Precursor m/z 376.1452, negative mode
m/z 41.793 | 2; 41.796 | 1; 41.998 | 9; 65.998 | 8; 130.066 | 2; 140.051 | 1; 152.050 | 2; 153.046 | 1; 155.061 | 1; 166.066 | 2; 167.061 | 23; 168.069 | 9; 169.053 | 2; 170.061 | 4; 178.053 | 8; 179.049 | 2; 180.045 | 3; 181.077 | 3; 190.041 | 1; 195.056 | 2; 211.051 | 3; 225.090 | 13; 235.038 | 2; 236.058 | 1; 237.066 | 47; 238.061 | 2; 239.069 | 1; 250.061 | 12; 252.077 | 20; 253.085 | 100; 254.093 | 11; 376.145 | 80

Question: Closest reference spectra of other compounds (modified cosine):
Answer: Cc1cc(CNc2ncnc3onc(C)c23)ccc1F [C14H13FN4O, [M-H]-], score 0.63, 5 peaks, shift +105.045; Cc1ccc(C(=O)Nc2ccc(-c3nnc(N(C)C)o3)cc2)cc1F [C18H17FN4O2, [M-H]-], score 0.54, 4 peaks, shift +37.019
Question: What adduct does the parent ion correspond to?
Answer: [M-H]-
Question: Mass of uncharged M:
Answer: 377.1540
Question: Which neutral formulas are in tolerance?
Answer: C18H29Cl2NO3 (+0.1 ppm), C12H26F3N5OS2 (-1.6 ppm), C20H19F4N3 (+2.6 ppm), C22H20FN3O2 (-3.9 ppm), C14H22ClF2N7O (-4.7 ppm); 48 CHNOPSFCl formulas within 5 ppm
Question: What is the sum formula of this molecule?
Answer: C22H20FN3O2
Question: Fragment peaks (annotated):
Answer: 253.085 C14H11N3O2-; 237.066 C14H9N2O2-; 167.061 C11H7N2-
Question: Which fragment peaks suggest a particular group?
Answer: 41.998 = cyanate
Question: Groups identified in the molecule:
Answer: imide; benzene ring; indole; aryl fluoride
Question: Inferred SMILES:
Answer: C1(c2c(C)[nH]c3ccccc23)=C(NCCc2ccc(F)cc2)C(=O)N(C)C1=O
Question: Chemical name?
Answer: IM-12
Question: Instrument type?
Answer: Orbitrap ID-X, MSn scans merged into one pseudo-MS2
Question: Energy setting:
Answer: merged NCE 20/40/45/60
